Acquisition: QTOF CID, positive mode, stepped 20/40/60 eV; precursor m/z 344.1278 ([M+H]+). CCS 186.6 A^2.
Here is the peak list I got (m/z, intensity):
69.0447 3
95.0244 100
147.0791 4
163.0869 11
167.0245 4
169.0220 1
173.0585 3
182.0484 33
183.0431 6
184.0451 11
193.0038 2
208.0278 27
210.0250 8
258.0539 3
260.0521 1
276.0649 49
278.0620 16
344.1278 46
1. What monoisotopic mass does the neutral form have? 343.1200
2. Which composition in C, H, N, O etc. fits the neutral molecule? C17H18ClN5O
3. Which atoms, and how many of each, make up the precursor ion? C17H19ClN5O+
4. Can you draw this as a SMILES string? Cn1c(NC(=O)c2ccnn2C2CCCC2)nc2cc(Cl)ccc21
